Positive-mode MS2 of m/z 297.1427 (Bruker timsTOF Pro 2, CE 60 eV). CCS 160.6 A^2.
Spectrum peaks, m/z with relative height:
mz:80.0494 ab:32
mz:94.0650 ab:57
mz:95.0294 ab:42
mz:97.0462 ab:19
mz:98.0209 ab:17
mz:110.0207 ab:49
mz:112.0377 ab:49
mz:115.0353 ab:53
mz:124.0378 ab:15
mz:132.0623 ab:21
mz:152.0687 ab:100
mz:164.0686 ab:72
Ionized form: [M+H]+
Deduce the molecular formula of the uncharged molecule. C12H19F3N2O3
Elucidated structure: CCOCC(=O)N1CC(NC(C)=O)CCC1C(F)(F)F
